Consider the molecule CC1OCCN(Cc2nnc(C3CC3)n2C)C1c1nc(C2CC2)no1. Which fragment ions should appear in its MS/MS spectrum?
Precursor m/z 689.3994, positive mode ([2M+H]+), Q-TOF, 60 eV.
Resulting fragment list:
(235.156 999) (C12H19N4O+);(112.076 893) (C6H10NO+);(222.124 552) (C11H16N3O2+);(136.087 412) (C7H10N3+);(138.102 114) (C7H12N3+);(155.082 47) (C7H11N2O2+);(95.061 32) (C5H7N2+);(124.086 31) (C6H10N3+)
